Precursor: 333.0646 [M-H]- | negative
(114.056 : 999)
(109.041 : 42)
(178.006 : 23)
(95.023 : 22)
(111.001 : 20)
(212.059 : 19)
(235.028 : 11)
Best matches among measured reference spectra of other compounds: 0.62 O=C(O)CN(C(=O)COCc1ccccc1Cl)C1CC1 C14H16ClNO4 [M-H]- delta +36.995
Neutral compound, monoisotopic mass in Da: 334.0720
Neutral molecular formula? C16H15ClN2O4
Write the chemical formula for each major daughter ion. 114.056 C5H8NO2-; 109.041 C5H5N2O-
Compute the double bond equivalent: 10
Predicted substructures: carboxylic acid; amide; benzene ring; pyrrolidine; aryl chloride
Output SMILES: O=C(O)C1CCN(C(=O)Cc2coc(-c3ccc(Cl)cc3)n2)C1
Which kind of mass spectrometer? Bruker timsTOF Pro 2
Energy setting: 60 eV
Collision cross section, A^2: 190.8
